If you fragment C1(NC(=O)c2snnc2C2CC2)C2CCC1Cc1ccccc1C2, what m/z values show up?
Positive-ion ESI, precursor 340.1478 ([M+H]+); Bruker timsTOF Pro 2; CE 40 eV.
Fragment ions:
```text
70.9957 5
84.0036 20
91.0550 9 = C7H7+
97.0114 27
105.0706 6 = C8H9+
115.0550 8 = C9H7+
117.0706 17 = C9H9+
127.0342 100 = C5H7N2S+
128.0627 16 = C10H8+
129.0706 79 = C10H9+
141.0704 16 = C11H9+
143.0867 20 = C11H11+
144.0836 5
169.1015 16 = C13H13+
171.1175 7 = C13H15+
340.1491 15 = C19H22N3OS+
```
CCS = 181.2
